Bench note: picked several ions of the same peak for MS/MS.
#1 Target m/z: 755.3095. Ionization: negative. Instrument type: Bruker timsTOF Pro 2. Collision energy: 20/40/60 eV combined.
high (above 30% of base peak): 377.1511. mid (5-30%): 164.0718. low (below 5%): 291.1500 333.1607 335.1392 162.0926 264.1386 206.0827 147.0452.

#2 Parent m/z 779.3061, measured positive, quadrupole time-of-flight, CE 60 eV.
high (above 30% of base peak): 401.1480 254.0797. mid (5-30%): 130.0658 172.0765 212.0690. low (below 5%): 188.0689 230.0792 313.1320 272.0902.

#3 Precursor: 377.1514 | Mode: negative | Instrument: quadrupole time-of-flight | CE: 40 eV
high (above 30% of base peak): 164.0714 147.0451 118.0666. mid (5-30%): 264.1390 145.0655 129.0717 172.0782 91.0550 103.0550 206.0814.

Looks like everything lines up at 378.1584 from 755.3095 as [2M-H]-; 378.1584 from 779.3061 as [2M+Na]+; 378.1587 from 377.1514 as [M-H]- neutral.
formula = C22H22N2O4
fragments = from the [2M+Na]+ precursor, 401.1480 C22H22N2NaO4+, 254.0797 C13H13NNaO3+, 212.0690 C11H11NNaO2+, 172.0765 C11H10NO+, 130.0658 C9H8N+
smiles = CC(=O)N1C=Cc2ccccc2C1CC(=O)NC(Cc1ccccc1)C(=O)O
